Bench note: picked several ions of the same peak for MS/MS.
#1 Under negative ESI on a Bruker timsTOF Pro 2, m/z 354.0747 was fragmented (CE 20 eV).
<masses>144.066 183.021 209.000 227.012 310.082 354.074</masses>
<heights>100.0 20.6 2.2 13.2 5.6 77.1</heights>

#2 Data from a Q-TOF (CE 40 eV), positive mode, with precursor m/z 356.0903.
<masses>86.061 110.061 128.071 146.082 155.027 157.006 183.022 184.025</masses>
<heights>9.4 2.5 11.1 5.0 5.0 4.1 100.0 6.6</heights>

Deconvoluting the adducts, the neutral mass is 355.0820 from 354.0747 as [M-H]-, 355.0830 from 356.0903 as [M+H]+.
1. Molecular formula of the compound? C16H18ClNO6
2. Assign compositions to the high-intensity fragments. from the [M-H]- precursor, 310.082 C15H17ClNO4-; 227.012 C10H8ClO4-; 183.021 C9H8ClO2-; 144.066 C6H10NO3-
3. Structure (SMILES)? O=C(O)CC1CN(C(=O)Cc2cc(Cl)c3c(c2)OCCO3)CCO1
